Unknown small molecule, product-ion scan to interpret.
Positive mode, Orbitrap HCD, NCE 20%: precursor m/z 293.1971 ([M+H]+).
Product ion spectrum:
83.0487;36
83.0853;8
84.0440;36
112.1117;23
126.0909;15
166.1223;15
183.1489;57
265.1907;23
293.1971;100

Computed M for [M+H]+: 293.1971 - 1.0073 = 292.1898
Considering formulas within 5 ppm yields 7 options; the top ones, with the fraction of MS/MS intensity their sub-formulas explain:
C15H24N4O2 -0.4 ppm, 100%
C10H25ClN8 +2.6 ppm, 25%
C8H24N10S -2.7 ppm, 25%
C12H25FN4O3 -4.3 ppm, 93%
C8H21FN10O +4.9 ppm, 62%
Top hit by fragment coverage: C15H24N4O2 [-0.4 ppm, RDBE 6]
Top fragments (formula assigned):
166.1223 C10H16NO+, loss of C5H9N3O
126.0909 C7H12NO+, loss of C8H13N3O
112.1117 C7H14N+, loss of C8H11N3O2
84.0440 C4H6NO+, loss of C11H19N3O
83.0487 C5H7O+, loss of C10H18N4O
Fragment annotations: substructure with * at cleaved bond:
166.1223 *C1CCN(C2CCCCC2)C1=O
126.0909 *C(=O)N(*)C1CCCCC1
112.1117 *CN(*)C1CCCCC1
84.0440 *C1CCN(*)C1=O
Correct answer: O=C1C(n2cc(CCCO)nn2)CCN1C1CCCCC1 with formula C15H24N4O2
